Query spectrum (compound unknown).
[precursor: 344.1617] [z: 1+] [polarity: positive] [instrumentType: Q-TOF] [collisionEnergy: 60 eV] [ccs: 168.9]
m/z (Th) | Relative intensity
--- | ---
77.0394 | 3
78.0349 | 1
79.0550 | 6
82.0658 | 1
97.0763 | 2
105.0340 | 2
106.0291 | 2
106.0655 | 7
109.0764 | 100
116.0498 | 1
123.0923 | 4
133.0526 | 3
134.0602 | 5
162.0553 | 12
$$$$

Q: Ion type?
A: [M+H]+
Q: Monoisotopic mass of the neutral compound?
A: 343.1532
Q: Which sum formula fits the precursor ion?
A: C18H22N3O4+
Q: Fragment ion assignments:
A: 162.0553 C9H8NO2+; 134.0602 C8H8NO+; 133.0526 C8H7NO+; 123.0923 C7H11N2+; 109.0764 C6H9N2+; 106.0655 C7H8N+; 79.0550 C6H7+
Q: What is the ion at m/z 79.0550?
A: C6H7+
Q: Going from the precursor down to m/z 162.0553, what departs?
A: C9H14N2O2
Q: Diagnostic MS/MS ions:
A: 77.0394 = phenyl
Q: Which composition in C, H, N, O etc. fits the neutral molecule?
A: C18H21N3O4
Q: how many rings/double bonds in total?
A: 10
Q: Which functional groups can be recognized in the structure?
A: ester, amide, methoxy, benzene ring, pyrazole
Q: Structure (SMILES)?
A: COC(=O)c1cccc2c1OCCN2C(=O)CCc1cnn(C)c1C
